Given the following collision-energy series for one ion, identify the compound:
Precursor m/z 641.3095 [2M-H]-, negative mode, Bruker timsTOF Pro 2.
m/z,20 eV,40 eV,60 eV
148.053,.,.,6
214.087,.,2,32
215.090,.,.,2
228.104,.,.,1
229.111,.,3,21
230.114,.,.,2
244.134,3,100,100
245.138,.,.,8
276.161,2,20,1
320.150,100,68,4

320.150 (C17H22NO5-) rules the low-energy spectrum, and 244.134 (C15H18NO2-) rules the high-energy one.
1. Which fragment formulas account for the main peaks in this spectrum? 320.150 C17H22NO5-, 276.161 C16H22NO3-, 244.134 C15H18NO2-, 214.087 C13H12NO2-
2. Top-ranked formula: C17H23NO5
3. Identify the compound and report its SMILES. Cc1cc(C(=O)N2CC(OC)CC2CC(=O)O)cc(C)c1OC
